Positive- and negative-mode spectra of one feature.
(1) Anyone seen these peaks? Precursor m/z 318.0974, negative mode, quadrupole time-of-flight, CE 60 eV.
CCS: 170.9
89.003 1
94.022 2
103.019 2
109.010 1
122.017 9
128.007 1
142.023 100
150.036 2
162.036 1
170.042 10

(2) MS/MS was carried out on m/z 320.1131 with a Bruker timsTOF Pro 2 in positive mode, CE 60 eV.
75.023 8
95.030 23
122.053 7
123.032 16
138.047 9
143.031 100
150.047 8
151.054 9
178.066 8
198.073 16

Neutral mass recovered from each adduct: 319.1047 from 318.0974 as [M-H]-; 319.1058 from 320.1131 as [M+H]+.
{"formula": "C14H19F2NO3S", "fragments": "from the [M+H]+ precursor, 198.073 C10H10F2NO+; 178.066 C10H9FNO+; 143.031 C7H5F2O+; 138.047 C8H7FO+; 95.030 C6H4F+", "smiles": "Fc1c(O)ccc(F)c1CN1CCC(C)(C)S(=O)(=O)CC1"}
